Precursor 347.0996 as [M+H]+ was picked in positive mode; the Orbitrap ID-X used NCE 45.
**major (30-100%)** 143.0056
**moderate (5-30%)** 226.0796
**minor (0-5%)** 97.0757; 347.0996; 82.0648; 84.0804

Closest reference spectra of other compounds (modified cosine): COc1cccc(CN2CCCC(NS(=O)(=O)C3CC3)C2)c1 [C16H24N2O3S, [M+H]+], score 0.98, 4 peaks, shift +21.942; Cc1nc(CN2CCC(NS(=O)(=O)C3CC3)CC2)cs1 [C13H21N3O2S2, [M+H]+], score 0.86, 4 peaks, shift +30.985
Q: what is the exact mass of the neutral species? 346.0918
Predicted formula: C15H20ClFN2O2S
Assign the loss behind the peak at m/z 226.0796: C3H7NO2S
Which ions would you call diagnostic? 84.0804 = tetrahydropyridinium (piperidine type)
What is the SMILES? C1CC1S(=O)(=O)NC1CCCN(Cc2c(F)cccc2Cl)C1
